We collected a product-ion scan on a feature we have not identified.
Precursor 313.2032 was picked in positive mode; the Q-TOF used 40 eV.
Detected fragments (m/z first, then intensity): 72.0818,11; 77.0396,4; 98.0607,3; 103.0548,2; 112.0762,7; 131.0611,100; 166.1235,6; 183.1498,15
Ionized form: [M+H-H2O]+
Enter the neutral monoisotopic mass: 330.2056
What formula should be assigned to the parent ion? C18H25N4O+
Write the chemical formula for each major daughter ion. 131.0611 C8H7N2+; 112.0762 C6H10NO+; 98.0607 C5H8NO+; 77.0396 C6H5+; 72.0818 C4H10N+
m/z 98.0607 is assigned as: C5H8NO+
The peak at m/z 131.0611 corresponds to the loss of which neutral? C10H18N2O
Which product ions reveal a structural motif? 77.0396 = phenyl
Neutral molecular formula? C18H26N4O2
Total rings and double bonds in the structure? 8
What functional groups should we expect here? amide; methoxy; secondary amine; benzene ring; pyrrolidine; imidazole
Compound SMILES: COC1CNC(C(=O)NCCc2nc3ccccc3n2C(C)C)C1
